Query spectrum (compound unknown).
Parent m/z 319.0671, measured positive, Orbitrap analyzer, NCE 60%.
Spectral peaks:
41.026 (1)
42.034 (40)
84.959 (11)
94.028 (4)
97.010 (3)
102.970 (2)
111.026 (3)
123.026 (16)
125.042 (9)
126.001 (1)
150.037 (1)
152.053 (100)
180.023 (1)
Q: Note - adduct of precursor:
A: [M+H]+
Q: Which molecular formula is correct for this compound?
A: C14H14N4OS2
Q: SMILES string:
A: Cc1cc(=O)n2nc(CN3CCc4sccc4C3)sc2n1
